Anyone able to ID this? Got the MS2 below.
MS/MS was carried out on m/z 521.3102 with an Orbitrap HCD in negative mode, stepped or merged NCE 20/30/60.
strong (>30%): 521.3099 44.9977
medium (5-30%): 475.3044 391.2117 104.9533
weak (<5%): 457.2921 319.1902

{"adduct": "[M+HCOO]-", "formula": "C28H44O6", "smiles": "C(=C)(CC(O)C(C)(O)C1CCC2(O)C3=CC(=O)C4CC(O)C(O)CC4(C)C3CCC12C)C(C)C", "name": "Ergosta-7,24(28)-dien-6-one, 2,3,14,20,22-pentahydroxy-, (2beta,3beta,5beta,22R)-"}
